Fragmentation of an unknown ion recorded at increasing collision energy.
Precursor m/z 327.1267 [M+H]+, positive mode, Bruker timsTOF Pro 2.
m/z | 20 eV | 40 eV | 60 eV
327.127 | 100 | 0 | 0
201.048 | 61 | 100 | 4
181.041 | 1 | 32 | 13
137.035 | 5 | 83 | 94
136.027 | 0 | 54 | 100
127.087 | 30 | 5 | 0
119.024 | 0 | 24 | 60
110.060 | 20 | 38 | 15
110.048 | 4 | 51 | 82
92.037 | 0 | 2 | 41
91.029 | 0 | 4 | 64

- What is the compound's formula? C14H16F2N4O3
- Give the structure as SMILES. n1oc(CC)c(NC(=O)Nc2cccnc2OCC(F)F)c1C
